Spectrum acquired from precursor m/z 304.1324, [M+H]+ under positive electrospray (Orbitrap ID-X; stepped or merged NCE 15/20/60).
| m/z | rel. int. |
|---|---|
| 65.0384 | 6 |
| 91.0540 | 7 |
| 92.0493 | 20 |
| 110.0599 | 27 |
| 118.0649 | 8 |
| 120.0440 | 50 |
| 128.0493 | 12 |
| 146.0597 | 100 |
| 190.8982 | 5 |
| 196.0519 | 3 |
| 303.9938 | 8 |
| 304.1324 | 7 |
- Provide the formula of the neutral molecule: C20H17NO2
- Which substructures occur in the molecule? ketone; methoxy; benzene ring
- Translate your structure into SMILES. c1cc(N=Cc2c(OC)ccc3ccccc23)cc(C(C)=O)c1
